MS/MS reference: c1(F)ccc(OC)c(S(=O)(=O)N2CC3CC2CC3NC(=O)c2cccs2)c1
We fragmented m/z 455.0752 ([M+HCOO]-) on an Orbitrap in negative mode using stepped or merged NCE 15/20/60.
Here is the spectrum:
"m/z","intensidade","atribuição"
"44.998","30",""
"82.995","100","C4H3S-"
"95.030","5","C6H4F-"
"158.991","3",""
"200.018","2",""
"267.059","8",""
"343.076","4",""
"409.070","75","C18H18FN2O4S2-"
